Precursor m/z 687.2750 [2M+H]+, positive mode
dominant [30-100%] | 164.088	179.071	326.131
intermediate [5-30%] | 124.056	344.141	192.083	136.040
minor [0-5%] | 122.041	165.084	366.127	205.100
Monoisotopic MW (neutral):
343.1332
What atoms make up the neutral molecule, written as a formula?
C18H18FN3O3
Precursor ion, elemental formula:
C36H37F2N6O6+
Key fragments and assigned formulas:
344.141 C18H19FN3O3+, 164.088 C10H11FN+, 136.040 C7H6NO2+, 124.056 C7H7FN+
In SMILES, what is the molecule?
Cn1ccc(C(=O)NC2CCCN(c3ccccc3F)C2=O)cc1=O
MS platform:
Bruker timsTOF Pro 2
Which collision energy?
60 eV
Collision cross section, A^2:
242.2
